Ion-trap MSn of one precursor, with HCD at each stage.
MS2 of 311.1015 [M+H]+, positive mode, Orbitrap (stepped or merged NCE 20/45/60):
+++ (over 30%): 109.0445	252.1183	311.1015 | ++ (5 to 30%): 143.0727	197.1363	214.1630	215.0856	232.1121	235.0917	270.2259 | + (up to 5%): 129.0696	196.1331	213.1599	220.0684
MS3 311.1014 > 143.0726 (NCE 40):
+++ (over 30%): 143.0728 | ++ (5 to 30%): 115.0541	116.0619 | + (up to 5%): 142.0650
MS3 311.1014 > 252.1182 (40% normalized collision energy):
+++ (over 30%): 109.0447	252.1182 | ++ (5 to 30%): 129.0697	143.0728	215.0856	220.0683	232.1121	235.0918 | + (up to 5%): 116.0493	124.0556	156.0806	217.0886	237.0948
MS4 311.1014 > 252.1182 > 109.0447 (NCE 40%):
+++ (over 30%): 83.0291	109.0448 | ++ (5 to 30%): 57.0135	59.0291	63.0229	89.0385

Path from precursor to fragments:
C18H16FN2S+ -(C8H7FNS)-> C10H9N+
C18H16FN2S+ -(CHNS)-> C17H15FN+ -(C10H9N)-> C7H6F+
1. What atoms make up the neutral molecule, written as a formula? C18H15FN2S
2. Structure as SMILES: Fc1ccc(C2NC(=S)NC3=C2CCc2ccccc23)cc1
